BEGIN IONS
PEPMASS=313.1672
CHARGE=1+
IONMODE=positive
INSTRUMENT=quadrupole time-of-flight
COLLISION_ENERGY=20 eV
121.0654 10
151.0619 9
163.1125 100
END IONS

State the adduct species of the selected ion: [M+H]+. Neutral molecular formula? C17H20N4O2. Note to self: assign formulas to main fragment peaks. 163.1125 C11H15O+, 151.0619 C6H7N4O+, 121.0654 C8H9O+. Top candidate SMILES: COc1ccc(C(Nc2ncnc3onc(C)c23)C(C)C)cc1.
